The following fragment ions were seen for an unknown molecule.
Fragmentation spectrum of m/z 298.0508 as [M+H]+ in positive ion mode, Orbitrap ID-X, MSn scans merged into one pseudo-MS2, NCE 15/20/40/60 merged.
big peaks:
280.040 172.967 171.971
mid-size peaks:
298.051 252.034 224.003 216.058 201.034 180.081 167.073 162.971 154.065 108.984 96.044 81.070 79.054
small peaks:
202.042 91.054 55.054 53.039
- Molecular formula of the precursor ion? C13H14Cl2N3O+
- Annotate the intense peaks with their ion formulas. 280.040 C13H12Cl2N3+; 108.984 C6H2Cl+; 53.039 C4H5+
- Which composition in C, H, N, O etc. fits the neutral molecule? C13H13Cl2N3O
- Which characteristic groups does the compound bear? alcohol; benzene ring; aryl chloride
- Canonical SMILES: OC1(Cc2cn(-c3ccc(Cl)c(Cl)c3)nn2)CCC1
